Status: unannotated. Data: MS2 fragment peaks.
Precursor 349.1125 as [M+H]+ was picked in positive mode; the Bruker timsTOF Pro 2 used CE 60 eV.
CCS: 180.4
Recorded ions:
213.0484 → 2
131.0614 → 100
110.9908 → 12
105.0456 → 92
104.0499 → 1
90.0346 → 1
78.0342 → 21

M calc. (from [M+H]+): 349.1125 - 1.0073 = 348.1052 Da
99 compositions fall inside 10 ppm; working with C19H16N4OS (+2.1 ppm; RDBE 14).
Fragment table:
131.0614 C8H7N2+, loss of C11H10N2OS
110.9908 C5H3OS+, loss of C14H14N4
105.0456 C6H5N2+, loss of C13H12N2OS
Putative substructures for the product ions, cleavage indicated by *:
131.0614 *Cc1cn2ccccc2n1
110.9908 *C(=O)c1cccs1
105.0456 *Nc1ccccc1N*
The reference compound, O=C(Nc1ccccc1NCc1cn2ccccc2n1)c1cccs1, has the formula C19H16N4OS.
